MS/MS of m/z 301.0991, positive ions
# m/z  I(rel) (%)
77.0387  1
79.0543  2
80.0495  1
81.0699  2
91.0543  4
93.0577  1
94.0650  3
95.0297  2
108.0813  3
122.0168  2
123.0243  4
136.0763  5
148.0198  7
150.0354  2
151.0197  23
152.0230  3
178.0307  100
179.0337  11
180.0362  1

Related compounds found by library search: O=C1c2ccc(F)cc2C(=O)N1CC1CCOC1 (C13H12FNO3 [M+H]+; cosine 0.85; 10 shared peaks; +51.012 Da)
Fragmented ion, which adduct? [M+H]+
Molecular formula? C16H13FN2O3
Molecular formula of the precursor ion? C16H14FN2O3+
What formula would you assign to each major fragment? 178.0307 C9H5FNO2+, 151.0197 C8H4FO2+, 148.0198 C8H3FNO+, 123.0243 C7H4FO+, 94.0650 C6H8N+
Putative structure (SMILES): O=C1c2ccc(F)cc2C(=O)N1Cc1noc2c1CCCC2
Which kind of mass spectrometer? Bruker timsTOF Pro 2
Which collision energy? 40 eV
Collision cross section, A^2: 165.3
